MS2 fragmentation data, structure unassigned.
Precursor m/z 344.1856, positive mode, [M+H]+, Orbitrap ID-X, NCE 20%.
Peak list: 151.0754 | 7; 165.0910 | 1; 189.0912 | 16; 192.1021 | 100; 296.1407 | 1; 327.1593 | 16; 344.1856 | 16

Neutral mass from [M+H]+: 344.1856 - 1.0073 = 343.1783 Da.
How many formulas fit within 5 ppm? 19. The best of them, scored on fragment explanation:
C20H25NO4 -0.1 ppm, 100%
C10H23F2N7O4 +1.1 ppm, 94%
C13H25N7O2S -2.1 ppm, 99%
Fragment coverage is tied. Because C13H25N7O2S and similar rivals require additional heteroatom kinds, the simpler C20H25NO4 is chosen (-0.1 ppm; RDBE 9).
MS2 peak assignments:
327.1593 C20H23O4+, loss of ammonia (H3N)
192.1021 C11H14NO2+, loss of C9H12O2
189.0912 C12H13O2+, loss of C8H13NO2
151.0754 C9H11O2+, loss of C11H15NO2
Each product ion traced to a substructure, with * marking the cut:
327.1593 *CCc1cc(OC)c(OC)cc1C(*)Cc1ccc(OC)c(OC)c1
192.1021 *C1NCCc2cc(OC)c(OC)cc21
151.0754 *Cc1ccc(OC)c(OC)c1
Name: Tetrahydropapaverine; Formula: C20H25NO4; SMILES: COc1ccc(CC2NCCc3cc(OC)c(OC)cc32)cc1OC
